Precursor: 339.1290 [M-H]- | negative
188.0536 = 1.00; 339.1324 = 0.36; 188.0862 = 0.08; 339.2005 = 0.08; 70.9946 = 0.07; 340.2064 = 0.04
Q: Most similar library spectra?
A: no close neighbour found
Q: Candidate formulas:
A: C18H20N4OS (+1.5 ppm), C13H15F3N8 (-2.6 ppm), C14H28O5S2 (-4.5 ppm), C10H19ClF2N8O (+7.2 ppm); 61 CHNOPSFCl formulas within 10 ppm
Q: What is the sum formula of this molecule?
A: C18H20N4OS
Q: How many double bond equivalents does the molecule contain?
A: 11
Q: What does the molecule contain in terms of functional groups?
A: amide; benzene ring; pyrazole; thiazole
Q: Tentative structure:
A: Cc1nc(Cc2ccccc2)sc1C(=O)NCCc1ccnn1C
Q: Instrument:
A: Bruker timsTOF Pro 2
Q: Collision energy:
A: 20 eV
Q: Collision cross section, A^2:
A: 211.7
